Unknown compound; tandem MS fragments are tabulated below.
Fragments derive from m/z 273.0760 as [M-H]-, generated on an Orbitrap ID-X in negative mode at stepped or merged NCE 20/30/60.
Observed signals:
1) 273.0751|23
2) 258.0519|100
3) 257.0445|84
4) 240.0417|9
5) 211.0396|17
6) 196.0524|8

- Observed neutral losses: CH3 (a methyl radical) to 258.0519
- What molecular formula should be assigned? C15H14O5
- What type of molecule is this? Phenylpropanoids and polyketides > Stilbenes
- Metabolite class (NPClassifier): Shikimates and Phenylpropanoids; Stilbenoids; Monomeric stilbenes
- Compound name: (E)-4-Methoxystilbene-3,3',5,5'-tetrol
- Structure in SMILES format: COc1c(O)cc(C=Cc2cc(O)cc(O)c2)cc1O
- Top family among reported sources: Asparagaceae
